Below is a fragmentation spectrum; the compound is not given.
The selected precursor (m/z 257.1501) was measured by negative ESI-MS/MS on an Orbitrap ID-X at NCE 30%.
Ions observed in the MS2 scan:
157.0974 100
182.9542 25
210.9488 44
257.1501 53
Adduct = [M-H]-
Formula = C12H22N2O4
Smiles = CC(C(=O)O)N1CCN(C(=O)OC(C)(C)C)CC1
